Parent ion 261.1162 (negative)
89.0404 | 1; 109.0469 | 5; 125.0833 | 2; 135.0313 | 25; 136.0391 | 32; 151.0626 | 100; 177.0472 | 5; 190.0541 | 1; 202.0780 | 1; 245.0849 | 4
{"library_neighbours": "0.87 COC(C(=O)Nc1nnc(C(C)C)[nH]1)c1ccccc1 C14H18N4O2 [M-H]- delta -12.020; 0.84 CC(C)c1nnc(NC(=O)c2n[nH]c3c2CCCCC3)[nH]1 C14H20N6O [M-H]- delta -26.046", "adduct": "[M-H]-", "neutral_mass": "262.1230", "formula": "C13H15FN4O", "smiles": "Cc1ccc(F)cc1C(=O)Nc1nnc(C(C)C)[nH]1", "instrument": "Bruker timsTOF Pro 2", "collision_energy": "40 eV", "ccs": "162.6"}
